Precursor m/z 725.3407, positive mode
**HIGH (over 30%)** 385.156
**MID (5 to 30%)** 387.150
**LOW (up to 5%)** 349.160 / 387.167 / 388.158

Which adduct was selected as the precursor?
[2M+H]+
Which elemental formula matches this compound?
C19H26N2O3S
Instrument:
Bruker timsTOF Pro 2
Collision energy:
stepped 20/40/60 eV
Collision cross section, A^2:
257.7
